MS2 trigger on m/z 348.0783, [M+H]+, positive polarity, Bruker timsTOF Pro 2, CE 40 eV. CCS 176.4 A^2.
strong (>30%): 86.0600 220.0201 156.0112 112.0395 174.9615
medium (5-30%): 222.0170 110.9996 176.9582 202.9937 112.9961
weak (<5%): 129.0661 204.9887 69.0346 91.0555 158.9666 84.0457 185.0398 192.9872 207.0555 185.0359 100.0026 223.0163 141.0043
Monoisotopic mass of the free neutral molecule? 347.0707
Possible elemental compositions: C13H18ClN3O4S (+1.1 ppm), C10H18FNO9S (+6.9 ppm), C12H15F2N5OS2 (+7.0 ppm), C12H15FN3O6P (+8.0 ppm); 101 CHNOPSFCl formulas within 10 ppm
Which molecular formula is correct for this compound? C13H18ClN3O4S
Q: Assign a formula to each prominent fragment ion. 220.0201 C8H11ClNO2S+, 112.0395 C5H6NO2+, 86.0600 C4H8NO+
Unsaturation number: 6
Inferred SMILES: NC(=O)CCCNC(=O)NCCS(=O)(=O)c1ccc(Cl)cc1
